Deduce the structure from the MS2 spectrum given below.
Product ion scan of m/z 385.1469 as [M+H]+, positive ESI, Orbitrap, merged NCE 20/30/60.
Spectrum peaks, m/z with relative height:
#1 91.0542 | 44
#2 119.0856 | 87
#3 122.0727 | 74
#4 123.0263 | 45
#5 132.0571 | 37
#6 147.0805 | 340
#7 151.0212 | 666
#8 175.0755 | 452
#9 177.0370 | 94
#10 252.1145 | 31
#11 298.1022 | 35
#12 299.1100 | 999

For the [M+H]+ case the neutral comes to 385.1469 - 1.0073 = 384.1396 Da.
62 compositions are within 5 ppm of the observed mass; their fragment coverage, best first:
C22H24O4S +0.2 ppm, 100%
C16H25N4O3PS +2.9 ppm, 100%
C17H25ClN4O2S +2.5 ppm, 99%
C13H26FN4O4PS 0.0 ppm, 98%
C14H20N6O7 +0.7 ppm, 97%
Coverage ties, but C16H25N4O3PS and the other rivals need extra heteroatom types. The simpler C22H24O4S is right (+0.2 ppm; RDBE 11).
What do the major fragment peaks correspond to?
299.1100 C18H19O2S+, loss of C4H6O2
177.0370 C10H9OS+, loss of C12H16O3
175.0755 C11H11O2+, loss of C11H14O2S
151.0212 C8H7OS+, loss of C14H18O3
147.0805 C10H11O+, loss of C12H14O3S
123.0263 C7H7S+, loss of C15H18O4
122.0727 C8H10O+, loss of C14H15O3S
119.0856 C9H11+, loss of C13H14O4S
91.0542 C7H7+, loss of C15H18O4S; benzyl/tropylium
Substructure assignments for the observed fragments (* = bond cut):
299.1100 *Oc1c(C)cc(C=CC(=O)c2ccc(SC)cc2)cc1C
177.0370 *C=CC(=O)c1ccc(SC)cc1
175.0755 *Oc1c(C)cc(C=CC(*)=O)cc1C
151.0212 *C(=O)c1ccc(SC)cc1
The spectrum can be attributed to Elafibranor, C22H24O4S, CSc1ccc(C(=O)C=Cc2cc(C)c(OC(C)(C)C(=O)O)c(C)c2)cc1.
Compound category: Phenylpropanoids and polyketides > Linear 1,3-diarylpropanoids > Chalcones and dihydrochalcones
